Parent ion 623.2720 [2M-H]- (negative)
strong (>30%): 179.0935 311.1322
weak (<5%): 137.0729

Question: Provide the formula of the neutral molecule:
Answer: C14H18F2N4O2
Question: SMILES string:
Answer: Nc1nc(O)cc(C2CCN(C(=O)CC3CC(F)(F)C3)C2)n1
Question: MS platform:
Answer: Bruker timsTOF Pro 2
Question: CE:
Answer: stepped 20/40/60 eV
Question: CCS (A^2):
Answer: 275.3
